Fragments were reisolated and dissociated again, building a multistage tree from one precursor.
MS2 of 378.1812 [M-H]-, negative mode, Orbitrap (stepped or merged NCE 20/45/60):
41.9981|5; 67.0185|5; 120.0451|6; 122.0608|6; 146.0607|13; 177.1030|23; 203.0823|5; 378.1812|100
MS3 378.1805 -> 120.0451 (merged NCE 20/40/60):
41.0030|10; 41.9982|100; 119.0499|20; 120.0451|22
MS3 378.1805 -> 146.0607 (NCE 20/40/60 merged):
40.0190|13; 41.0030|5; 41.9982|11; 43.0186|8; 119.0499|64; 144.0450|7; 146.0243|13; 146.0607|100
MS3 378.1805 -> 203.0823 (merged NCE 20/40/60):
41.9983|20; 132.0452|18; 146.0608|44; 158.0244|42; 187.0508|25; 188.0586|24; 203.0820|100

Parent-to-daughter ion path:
C22H24N3O3- -(C15H18N2O2)-> C7H6NO-
C22H24N3O3- -(C13H16N2O2)-> C9H8NO-
C22H24N3O3- -(C11H13NO)-> C11H11N2O2-
formula: C22H25N3O3
smiles: CN(C)C(=O)Cc1ccc(NC(=O)C2CCCN2C(=O)c2ccccc2)cc1
